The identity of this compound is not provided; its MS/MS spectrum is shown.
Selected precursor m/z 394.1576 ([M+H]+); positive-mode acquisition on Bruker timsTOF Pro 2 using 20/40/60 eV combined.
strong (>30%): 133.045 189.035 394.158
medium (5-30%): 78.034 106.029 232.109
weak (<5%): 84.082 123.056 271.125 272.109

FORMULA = C22H20FN3O3
GROUPS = amide; benzene ring; pyridine; piperidine; furan; aryl fluoride
SMILES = O=C(NC1CCN(C(=O)c2ccc(-c3ccc(F)cc3)o2)CC1)c1cccnc1
